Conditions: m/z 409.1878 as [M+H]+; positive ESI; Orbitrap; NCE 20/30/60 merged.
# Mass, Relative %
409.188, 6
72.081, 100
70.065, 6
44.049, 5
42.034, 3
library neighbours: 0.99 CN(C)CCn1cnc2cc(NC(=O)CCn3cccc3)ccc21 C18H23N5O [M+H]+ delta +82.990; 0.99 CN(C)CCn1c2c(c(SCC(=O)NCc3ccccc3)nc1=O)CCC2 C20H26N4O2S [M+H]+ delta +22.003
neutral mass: 408.1798
formula: C22H24N4O4
precursor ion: C22H25N4O4+
fragments: 72.081 C4H10N+; 70.065 C4H8N+; 44.049 C2H6N+
rdbe: 13
smiles: CN(C)CCOc1cc(-c2cn[nH]c2)ccc1NC(=O)C1COc2ccccc2O1
